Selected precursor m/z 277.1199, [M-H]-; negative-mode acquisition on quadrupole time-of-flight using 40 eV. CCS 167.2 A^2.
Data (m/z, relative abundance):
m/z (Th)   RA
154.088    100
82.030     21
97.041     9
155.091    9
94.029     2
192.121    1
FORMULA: C14H18N2O4
SMILES: Cc1cc(CC(=O)N2CCC3(CC2)CC3C(=O)O)no1
